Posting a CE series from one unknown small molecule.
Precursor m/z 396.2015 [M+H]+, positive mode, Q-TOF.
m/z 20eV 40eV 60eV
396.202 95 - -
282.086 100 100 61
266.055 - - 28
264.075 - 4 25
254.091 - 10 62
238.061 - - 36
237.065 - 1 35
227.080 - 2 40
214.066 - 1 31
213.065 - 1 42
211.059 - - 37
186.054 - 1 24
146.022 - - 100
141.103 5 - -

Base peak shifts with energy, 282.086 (C13H11F3N3O+) first, then 146.022 (C6H3F3N+) at the top of the ramp.
1. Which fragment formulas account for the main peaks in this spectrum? 282.086 C13H11F3N3O+; 266.055 C12H7F3N3O+; 264.075 C13H9F3N3+; 254.091 C12H11F3N3+; 238.061 C11H7F3N3+; 237.065 C12H8F3N2+; 146.022 C6H3F3N+
2. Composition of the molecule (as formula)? C19H24F3N5O
3. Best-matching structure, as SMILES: CNCC1CCN(C(=O)c2cnn(-c3ccc(C(F)(F)F)cn3)c2C(C)C)C1
